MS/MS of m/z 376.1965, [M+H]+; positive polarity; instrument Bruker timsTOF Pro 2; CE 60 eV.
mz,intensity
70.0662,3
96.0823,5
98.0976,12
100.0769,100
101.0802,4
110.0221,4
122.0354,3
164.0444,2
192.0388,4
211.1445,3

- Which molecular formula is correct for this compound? C16H24F3N5O2
- Which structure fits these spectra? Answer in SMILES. O=C(Nc1cnn(CC(F)(F)F)c1)N1CCCC(CN2CCOCC2)C1
- What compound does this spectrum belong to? (3S)-3-[(morpholin-4-yl)methyl]-N-[1-(2,2,2-trifluoroethyl)-1H-pyrazol-4-yl]piperidine-1-carboxamide
